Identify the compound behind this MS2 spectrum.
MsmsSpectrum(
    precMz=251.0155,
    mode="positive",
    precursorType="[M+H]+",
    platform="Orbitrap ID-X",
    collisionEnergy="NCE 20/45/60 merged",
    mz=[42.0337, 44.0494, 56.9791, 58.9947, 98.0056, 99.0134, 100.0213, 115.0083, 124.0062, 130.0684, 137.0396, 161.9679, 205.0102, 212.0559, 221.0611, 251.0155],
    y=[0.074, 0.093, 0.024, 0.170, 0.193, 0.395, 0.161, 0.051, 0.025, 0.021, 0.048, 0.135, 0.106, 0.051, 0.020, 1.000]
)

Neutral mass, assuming [M+H]+: 251.0155 - 1.0073 = 250.0082 Da.
At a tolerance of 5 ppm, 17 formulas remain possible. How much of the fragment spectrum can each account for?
C7H10N2O4S2 +0.1 ppm, 91%
C10H7ClN4S +0.9 ppm, 71%
C6H8FN4O2PS -3.0 ppm, 85%
C7H8ClFN4OS -3.7 ppm, 74%
C8H3FN6OS +3.7 ppm, 29%
The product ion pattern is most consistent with C7H10N2O4S2 (mass error +0.1 ppm, RDBE 4).
Observed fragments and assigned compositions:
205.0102 C6H9N2O2S2+, loss of formic acid (or H2O + CO) (CH2O2)
161.9679 C4H4NO2S2+, loss of C3H7NO2
100.0213 C4H6NS+, loss of C3H5NO4S
99.0134 C4H5NS+, loss of C3H6NO4S
98.0056 C4H4NS+, loss of C3H7NO4S
44.0494 C2H6N+, loss of C5H5NO4S2
42.0337 C2H4N+, loss of C5H7NO4S2
With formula C7H10N2O4S2, the structure that explains the spectrum is Cc1ncc(S(=O)(=O)N(C)CC(=O)O)s1.
